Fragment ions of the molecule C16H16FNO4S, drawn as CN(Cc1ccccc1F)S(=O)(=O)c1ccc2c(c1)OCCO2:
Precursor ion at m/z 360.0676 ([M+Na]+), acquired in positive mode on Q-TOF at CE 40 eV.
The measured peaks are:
77.039 71 C6H5+
100.078 39
105.069 100 C8H9+
175.086 48
183.038 53
205.082 8
